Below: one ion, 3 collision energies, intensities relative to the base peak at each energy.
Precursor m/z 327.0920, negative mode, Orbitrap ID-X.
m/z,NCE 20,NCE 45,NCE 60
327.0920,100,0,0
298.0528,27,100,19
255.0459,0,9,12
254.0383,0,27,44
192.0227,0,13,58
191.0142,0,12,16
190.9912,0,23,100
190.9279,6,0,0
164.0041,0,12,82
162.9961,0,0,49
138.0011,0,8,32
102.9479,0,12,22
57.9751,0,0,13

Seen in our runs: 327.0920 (C16H15N4O2S-) tops the low-energy scan, 190.9912 (C8H3N2O2S-) tops the high-energy scan.
{"adduct": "[M-H]-", "fragments": "298.0528 C14H10N4O2S-, 254.0383 C13H8N3OS-, 190.9912 C8H3N2O2S-, 164.0041 C7H4N2OS-, 162.9961 C7H3N2OS-", "formula": "C16H16N4O2S", "smiles": "CCOc1ccc2nc(NC(=O)c3ncnc(C)c3C)sc2c1"}
